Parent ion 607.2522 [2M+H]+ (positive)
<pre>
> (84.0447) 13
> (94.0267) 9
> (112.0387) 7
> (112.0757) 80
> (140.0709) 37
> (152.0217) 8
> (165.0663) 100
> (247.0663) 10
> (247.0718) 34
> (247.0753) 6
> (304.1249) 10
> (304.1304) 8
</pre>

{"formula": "C15H17N3O4", "fragments": "165.0663 C8H9N2O2+; 140.0709 C7H10NO2+; 112.0757 C6H10NO+", "groups": "amide; lactam; benzene ring", "smiles": "CCN1CC(C(=O)Nc2ccc3c(c2)oc(=O)n3C)CC1=O", "instrument": "Bruker timsTOF Pro 2", "collision_energy": "60 eV", "ccs": "237.1"}
